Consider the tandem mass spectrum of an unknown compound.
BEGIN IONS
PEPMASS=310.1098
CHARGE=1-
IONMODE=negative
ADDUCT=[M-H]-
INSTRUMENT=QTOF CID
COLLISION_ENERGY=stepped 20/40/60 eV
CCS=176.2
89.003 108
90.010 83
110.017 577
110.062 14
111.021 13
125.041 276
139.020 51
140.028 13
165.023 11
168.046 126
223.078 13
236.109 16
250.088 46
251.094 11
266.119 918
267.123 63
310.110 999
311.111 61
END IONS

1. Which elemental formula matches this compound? C15H18FNO5
2. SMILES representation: COc1cc(C(=O)NC(C(=O)O)C2CCOCC2)ccc1F
3. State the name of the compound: 2-[(4-fluoro-3-methoxyphenyl)formamido]-2-(oxan-4-yl)acetic acid
